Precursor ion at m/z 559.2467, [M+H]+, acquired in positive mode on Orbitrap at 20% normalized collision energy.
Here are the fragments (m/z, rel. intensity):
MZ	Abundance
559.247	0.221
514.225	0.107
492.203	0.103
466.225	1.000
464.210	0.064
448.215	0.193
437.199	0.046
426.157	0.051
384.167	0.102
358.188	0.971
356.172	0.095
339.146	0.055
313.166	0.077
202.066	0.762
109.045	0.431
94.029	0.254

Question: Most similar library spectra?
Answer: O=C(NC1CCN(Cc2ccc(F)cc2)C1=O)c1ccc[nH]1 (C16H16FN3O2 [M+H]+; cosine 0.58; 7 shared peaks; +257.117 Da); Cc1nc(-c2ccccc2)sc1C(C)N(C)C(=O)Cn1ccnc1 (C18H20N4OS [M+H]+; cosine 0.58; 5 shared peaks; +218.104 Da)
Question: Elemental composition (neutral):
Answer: C30H31FN6O4
Question: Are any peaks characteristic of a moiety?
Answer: 109.045 = fluorobenzyl
Question: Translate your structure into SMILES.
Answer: COc1c(C)cc(NC(=O)c2nn(Cc3ccc(F)cc3)c3c2CN(C(=O)c2ccc[nH]2)CC3(C)C(N)=O)cc1C
